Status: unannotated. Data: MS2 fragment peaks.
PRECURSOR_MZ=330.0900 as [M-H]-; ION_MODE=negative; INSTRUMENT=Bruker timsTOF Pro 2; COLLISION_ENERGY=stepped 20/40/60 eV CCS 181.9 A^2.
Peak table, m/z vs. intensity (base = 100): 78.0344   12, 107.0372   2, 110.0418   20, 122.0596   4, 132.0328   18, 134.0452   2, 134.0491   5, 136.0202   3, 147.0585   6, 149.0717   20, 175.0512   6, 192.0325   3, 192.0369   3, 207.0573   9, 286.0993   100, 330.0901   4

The [M-H]- assignment implies a neutral mass of 330.0900 + 1.0073 = 331.0973 Da.
Formula: C16H14FN3O4, +1.3 ppm, RDBE 11 (one of 68 candidates at 10 ppm).
The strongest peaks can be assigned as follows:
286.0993 C15H13FN3O2-, loss of carbon dioxide (CO2)
207.0573 C10H8FN2O2-, loss of C6H5NO2
175.0512 C9H7N2O2-, loss of C7H6FNO2
149.0717 C8H9N2O-, loss of C8H4FNO3
132.0328 C7H4N2O-, loss of C9H9FNO3
110.0418 C6H5FN-, loss of C10H8N2O4
78.0344 C5H4N-, loss of C11H9FN2O4
Here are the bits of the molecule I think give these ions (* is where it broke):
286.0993 *c1ccc(C(=O)N(C)CC(=O)Nc2cccc(F)c2)cn1
207.0573 *C(=O)N(C)CC(=O)Nc1cccc(F)c1
149.0717 *CN(C)C(=O)c1ccc(*)nc1
132.0328 *c1ccc(C(=O)N(*)C)cn1
What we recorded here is 5-({[(3-fluorophenyl)carbamoyl]methyl}(methyl)carbamoyl)pyridine-2-carboxylic acid, with formula C16H14FN3O4 and SMILES CN(CC(=O)Nc1cccc(F)c1)C(=O)c1ccc(C(=O)O)nc1.
